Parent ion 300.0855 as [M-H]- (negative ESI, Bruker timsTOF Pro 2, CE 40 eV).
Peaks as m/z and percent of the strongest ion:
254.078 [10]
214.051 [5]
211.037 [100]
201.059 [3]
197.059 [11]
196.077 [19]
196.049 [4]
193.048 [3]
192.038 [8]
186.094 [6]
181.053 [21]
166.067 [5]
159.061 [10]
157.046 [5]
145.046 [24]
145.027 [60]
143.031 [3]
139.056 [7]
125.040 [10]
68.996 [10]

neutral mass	301.0926
precursor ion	C14H13F3NO3-
fragments	211.037 C11H6F3O-, 145.046 C10H6F-, 145.027 C7H4F3-
formula	C14H14F3NO3
rdbe	7
groups	carboxylic acid; amide; benzene ring; trifluoromethyl
smiles	CN(CC(=O)O)C(=O)C1CC1c1ccccc1C(F)(F)F
